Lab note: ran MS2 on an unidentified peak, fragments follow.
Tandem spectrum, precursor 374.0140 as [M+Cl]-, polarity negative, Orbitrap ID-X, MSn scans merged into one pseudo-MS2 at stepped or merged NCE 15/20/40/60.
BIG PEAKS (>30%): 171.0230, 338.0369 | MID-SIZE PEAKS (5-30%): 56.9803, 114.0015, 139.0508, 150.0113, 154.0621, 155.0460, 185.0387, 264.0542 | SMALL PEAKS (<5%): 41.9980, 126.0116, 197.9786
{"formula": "C14H14ClN3O3S", "smiles": "Cn1c(SCC(=O)Nc2ccc(Cl)cc2)cc(=O)n(C)c1=O"}
